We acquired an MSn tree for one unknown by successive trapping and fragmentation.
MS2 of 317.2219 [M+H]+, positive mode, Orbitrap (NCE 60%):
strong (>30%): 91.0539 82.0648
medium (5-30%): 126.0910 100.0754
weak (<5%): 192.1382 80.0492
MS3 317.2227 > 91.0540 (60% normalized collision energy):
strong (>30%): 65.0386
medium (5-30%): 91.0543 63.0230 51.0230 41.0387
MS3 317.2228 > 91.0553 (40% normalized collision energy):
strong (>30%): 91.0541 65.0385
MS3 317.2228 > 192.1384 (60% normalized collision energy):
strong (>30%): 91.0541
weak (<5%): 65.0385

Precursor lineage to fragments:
C19H29N2O2+ -(C12H22N2O2)-> C7H7+
C19H29N2O2+ -(C7H11NO)-> C12H18NO+
1. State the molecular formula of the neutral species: C19H28N2O2
2. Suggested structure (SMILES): C(OCc1ccccc1)C1CCN(C(=O)CCC2CCNC2)C1
